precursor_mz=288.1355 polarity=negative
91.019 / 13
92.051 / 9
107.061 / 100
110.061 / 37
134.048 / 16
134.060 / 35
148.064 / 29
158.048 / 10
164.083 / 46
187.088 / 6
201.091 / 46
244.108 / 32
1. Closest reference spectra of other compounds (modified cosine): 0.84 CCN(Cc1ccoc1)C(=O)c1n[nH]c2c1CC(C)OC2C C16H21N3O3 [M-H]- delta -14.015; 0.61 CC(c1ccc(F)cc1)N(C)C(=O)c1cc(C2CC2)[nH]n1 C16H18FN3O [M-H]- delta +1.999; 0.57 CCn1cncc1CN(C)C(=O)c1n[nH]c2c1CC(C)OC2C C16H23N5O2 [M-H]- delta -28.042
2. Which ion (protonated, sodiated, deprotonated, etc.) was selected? [M-H]-
3. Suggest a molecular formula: C15H19N3O3
4. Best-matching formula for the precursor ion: C15H18N3O3-
5. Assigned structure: CC1Cc2c(C(=O)N(C)Cc3ccoc3)n[nH]c2C(C)O1
6. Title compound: rac-(5R,7S)-N-[(furan-3-yl)methyl]-N,5,7-trimethyl-1H,4H,5H,7H-pyrano[3,4-c]pyrazole-3-carboxamide
7. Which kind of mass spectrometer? Bruker timsTOF Pro 2
8. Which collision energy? 40 eV
9. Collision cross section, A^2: 172.0
